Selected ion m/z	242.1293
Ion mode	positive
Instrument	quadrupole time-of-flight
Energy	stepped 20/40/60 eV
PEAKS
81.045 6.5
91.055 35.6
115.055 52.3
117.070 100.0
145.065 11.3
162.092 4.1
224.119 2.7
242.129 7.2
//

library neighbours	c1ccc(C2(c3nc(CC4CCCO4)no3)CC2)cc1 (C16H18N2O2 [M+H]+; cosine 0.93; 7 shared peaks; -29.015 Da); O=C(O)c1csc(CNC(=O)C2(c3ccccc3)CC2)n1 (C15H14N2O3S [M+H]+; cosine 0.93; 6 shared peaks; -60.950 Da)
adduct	[M+H]+
candidate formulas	C14H15N3O (+2.1 ppm), C12H20NO2P (-4.7 ppm), C13H20ClNO (-5.5 ppm), C7H12FN9 (+8.5 ppm); 10 CHNOPSFCl formulas within 10 ppm
formula	C14H15N3O
fragments	145.065 C10H9O+; 117.070 C9H9+; 115.055 C9H7+; 91.055 C7H7+; 81.045 C4H5N2+
rdbe	9
smiles	O=C(NCc1cc[nH]n1)C1(c2ccccc2)CC1
